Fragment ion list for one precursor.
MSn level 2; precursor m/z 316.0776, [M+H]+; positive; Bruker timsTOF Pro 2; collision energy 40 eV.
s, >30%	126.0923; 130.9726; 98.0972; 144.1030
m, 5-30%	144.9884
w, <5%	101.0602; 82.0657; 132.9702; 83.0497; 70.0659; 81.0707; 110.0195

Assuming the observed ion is [M+H]+, M is 316.0776 - 1.0073 = 315.0703 Da.
Of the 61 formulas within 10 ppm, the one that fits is C14H18ClNO3S (+2.3 ppm, RDBE 6).
Subformula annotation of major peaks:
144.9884 C6H6ClS+, loss of C8H13NO3
144.1030 C7H14NO2+, loss of C7H5ClOS
130.9726 C5H4ClS+, loss of C9H15NO3
126.0923 C7H12NO+, loss of C7H7ClO2S
98.0972 C6H12N+, loss of C8H7ClO3S
Cleaved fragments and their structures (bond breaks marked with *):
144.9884 *CCc1cc(Cl)cs1
144.1030 *N1CCCC(C(=O)O)C1C
130.9726 *Cc1cc(Cl)cs1
98.0972 *C1CCCN(*)C1C
The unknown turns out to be rac-(2R,3R)-1-[3-(4-chlorothiophen-2-yl)propanoyl]-2-methylpiperidine-3-carboxylic acid; its formula is C14H18ClNO3S and its SMILES is CC1C(C(=O)O)CCCN1C(=O)CCc1cc(Cl)cs1.
